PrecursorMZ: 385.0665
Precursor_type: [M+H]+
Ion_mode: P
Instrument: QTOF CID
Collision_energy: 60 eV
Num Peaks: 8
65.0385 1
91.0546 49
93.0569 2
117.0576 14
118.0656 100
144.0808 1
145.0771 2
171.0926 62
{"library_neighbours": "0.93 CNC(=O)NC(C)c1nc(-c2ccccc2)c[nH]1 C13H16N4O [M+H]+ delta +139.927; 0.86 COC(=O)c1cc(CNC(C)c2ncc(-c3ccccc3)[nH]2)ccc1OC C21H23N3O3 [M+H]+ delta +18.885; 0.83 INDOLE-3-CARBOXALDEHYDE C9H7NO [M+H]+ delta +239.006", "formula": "C18H17BrN4O", "fragments": "171.0926 C11H11N2+", "smiles": "CC(NC(=O)Nc1ccc(Br)cc1)c1nc(-c2ccccc2)c[nH]1"}
